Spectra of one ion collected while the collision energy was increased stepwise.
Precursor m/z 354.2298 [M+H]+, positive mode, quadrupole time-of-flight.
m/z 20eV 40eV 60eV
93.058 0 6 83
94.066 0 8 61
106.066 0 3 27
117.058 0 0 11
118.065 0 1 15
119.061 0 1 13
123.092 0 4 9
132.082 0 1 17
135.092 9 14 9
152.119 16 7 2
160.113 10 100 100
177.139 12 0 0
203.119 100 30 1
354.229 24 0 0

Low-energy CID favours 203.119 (C12H15N2O+), whereas high-energy CID favours 160.113 (C11H14N+).
{"fragments": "203.119 C12H15N2O+, 177.139 C11H17N2+, 160.113 C11H14N+, 152.119 C8H14N3+, 135.092 C8H11N2+, 132.082 C9H10N+, 119.061 C7H7N2+, 118.065 C8H8N+", "formula": "C20H27N5O", "smiles": "Cn1ncc(C2CC2)c1CNC(=O)NC1CCCC1Cc1ccccn1"}
